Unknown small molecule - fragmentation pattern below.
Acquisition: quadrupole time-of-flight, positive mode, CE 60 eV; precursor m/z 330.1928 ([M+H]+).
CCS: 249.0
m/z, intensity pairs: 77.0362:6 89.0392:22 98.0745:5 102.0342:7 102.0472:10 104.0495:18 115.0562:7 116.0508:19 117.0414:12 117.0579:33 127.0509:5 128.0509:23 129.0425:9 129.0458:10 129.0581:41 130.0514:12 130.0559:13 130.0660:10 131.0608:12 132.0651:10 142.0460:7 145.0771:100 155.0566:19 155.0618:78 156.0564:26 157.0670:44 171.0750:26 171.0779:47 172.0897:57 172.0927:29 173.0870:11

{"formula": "C17H23N5O2", "smiles": "CCN(C)C(=O)C(C)NC(=O)c1cccc(Nc2cnn(C)c2)c1"}
